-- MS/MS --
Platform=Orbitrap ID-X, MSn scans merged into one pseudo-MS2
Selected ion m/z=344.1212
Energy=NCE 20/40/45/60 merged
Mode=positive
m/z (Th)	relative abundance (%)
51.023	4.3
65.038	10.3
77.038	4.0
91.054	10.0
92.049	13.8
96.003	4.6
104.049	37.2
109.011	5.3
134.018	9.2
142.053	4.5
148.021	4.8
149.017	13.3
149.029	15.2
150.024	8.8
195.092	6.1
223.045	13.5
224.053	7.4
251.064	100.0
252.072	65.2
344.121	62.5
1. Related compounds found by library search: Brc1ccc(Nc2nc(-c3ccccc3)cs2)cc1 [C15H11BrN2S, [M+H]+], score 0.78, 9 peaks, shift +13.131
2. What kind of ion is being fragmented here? [M+H]+
3. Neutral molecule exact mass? 343.1143
4. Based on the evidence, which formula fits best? C21H17N3S
5. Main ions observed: 252.072 C15H12N2S+; 251.064 C15H11N2S+; 92.049 C6H6N+
6. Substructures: benzene ring, pyridine, thiazole
7. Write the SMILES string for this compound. c1ccc(N=c2scc(-c3ccccc3)n2Cc2cccnc2)cc1
